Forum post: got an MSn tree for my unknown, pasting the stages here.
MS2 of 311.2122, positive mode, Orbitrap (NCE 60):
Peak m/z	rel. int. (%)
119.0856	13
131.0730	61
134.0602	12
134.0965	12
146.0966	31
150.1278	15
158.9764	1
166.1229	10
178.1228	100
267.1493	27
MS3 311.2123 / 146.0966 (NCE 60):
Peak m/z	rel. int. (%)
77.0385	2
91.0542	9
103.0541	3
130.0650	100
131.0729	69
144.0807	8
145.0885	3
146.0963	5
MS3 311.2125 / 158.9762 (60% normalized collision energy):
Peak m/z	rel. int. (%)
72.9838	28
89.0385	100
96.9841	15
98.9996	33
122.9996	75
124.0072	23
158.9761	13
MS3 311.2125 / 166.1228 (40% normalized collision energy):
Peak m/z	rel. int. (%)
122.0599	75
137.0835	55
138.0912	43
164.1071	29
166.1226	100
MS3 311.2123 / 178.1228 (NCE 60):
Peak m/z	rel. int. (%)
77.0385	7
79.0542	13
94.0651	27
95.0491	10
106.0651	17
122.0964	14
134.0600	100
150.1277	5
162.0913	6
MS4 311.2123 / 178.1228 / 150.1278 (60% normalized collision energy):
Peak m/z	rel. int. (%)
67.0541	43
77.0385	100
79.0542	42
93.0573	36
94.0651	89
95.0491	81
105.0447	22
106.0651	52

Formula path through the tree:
C20H27N2O+, minus C10H15NO gives C10H12N+
C20H27N2O+, minus C10H11N gives C10H16NO+
Question: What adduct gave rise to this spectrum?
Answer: [M+H]+
Question: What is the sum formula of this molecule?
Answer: C20H26N2O
Question: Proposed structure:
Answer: CCN(CC)c1ccc(C=Nc2c(C)cc(C)cc2C)c(O)c1
